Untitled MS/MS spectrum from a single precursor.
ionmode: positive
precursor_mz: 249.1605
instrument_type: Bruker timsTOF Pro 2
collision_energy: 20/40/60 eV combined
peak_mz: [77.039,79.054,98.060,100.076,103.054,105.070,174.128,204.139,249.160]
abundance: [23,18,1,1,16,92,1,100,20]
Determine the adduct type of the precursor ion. [M+H]+. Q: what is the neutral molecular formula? C14H20N2O2. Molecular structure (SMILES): CC1OCCN(CCc2ccccc2)C1C(N)=O. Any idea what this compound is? (2R,3S)-2-methyl-4-(2-phenylethyl)morpholine-3-carboxamide.
